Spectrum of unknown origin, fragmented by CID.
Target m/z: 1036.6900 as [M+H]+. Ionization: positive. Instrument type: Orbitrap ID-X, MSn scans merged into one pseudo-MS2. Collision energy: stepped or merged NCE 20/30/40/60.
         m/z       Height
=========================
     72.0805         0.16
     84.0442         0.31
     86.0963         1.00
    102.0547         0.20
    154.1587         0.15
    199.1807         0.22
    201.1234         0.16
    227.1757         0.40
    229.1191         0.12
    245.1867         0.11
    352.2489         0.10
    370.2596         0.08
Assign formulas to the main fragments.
86.0963 C5H12N+, 72.0805 C4H10N+
Proposed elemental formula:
C53H93N7O13
Unsaturation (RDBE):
11
Assign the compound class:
Peptidomimetics / Depsipeptides
Which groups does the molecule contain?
carboxylic acid; lactone; lactam; long alkyl chain
Proposed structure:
CC(C)CCCCCCCCCC1CC(=O)NC(CCC(=O)O)C(=O)NC(CC(C)C)C(=O)NC(CC(C)C)C(=O)NC(C(C)C)C(=O)NC(CC(=O)O)C(=O)NC(CC(C)C)C(=O)NC(CC(C)C)C(=O)O1
Library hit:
Surfactin
